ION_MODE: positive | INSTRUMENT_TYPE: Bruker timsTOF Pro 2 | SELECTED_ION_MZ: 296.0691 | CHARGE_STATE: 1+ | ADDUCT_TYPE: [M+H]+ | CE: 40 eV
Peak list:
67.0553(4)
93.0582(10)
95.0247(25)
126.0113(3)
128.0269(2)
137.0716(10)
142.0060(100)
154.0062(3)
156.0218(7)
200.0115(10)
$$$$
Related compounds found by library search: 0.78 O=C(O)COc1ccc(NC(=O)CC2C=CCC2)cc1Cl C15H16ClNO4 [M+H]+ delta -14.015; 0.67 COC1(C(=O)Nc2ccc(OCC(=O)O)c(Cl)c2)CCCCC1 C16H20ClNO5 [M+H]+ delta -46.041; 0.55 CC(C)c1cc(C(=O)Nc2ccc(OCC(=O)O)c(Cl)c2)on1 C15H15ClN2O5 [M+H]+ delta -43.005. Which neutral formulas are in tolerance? C7H14ClN7O2S (0.0 ppm), C14H14ClNO4 (+2.3 ppm), C11H18ClNO4S (-9.1 ppm); 53 CHNOPSFCl formulas within 10 ppm. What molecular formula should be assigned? C14H14ClNO4. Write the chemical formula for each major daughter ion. 200.0115 C8H7ClNO3+, 156.0218 C7H7ClNO+, 142.0060 C6H5ClNO+, 93.0582 C6H7N+, 67.0553 C5H7+. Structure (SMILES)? O=C(O)COc1ccc(NC(=O)C2CC=CC2)cc1Cl. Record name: 2-[2-chloro-4-(cyclopent-3-ene-1-amido)phenoxy]acetic acid.
